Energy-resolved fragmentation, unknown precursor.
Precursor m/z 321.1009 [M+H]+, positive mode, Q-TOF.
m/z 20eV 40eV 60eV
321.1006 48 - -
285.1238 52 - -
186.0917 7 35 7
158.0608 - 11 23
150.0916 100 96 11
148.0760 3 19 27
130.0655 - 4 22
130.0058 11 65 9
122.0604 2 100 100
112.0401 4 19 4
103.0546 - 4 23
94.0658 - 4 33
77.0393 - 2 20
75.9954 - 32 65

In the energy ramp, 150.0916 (C9H12NO+) starts as the base peak and 122.0604 (C7H8NO+) ends as it.
Question: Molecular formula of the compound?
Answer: C16H17ClN2O3
Question: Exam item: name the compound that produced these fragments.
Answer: 3-(5-chloro-3-methyl-1,2-oxazol-4-yl)-1-(8-hydroxy-1,2,3,4-tetrahydroquinolin-1-yl)propan-1-one
Question: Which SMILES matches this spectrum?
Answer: Cc1noc(Cl)c1CCC(=O)N1CCCc2cccc(O)c21
